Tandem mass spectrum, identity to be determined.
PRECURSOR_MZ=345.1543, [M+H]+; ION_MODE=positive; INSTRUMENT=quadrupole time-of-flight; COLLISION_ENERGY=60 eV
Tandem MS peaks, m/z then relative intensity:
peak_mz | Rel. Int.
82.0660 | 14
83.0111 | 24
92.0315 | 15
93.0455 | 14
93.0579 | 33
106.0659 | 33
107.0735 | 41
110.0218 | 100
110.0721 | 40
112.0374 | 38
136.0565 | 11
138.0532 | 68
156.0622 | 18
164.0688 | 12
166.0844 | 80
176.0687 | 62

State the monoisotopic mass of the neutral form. 344.1460. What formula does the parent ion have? C15H20F3N4O2+. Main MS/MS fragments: 166.0844 C7H11F3N+; 138.0532 C5H7F3N+; 110.0218 C3H3F3N+. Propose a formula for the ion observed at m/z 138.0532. C5H7F3N+. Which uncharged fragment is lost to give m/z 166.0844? C8H9N3O2. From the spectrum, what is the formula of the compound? C15H19F3N4O2. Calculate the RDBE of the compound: 7. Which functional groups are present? amide; tertiary amine; pyridine; piperidine; trifluoromethyl. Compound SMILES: CC(=O)Nc1cccnc1NC(=O)C1CCN(CC(F)(F)F)CC1. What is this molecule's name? N-(3-acetamidopyridin-2-yl)-1-(2,2,2-trifluoroethyl)piperidine-4-carboxamide.
